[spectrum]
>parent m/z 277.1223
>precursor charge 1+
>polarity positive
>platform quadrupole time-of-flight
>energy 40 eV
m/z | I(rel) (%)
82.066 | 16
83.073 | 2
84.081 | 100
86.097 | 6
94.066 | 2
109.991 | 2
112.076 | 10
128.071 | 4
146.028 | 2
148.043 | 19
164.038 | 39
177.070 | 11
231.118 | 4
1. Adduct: [M+H]+
2. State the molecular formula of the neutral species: C11H20N2O4S
3. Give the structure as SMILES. O=C(O)C1CCN(S(=O)(=O)N2CCCCC2)CC1
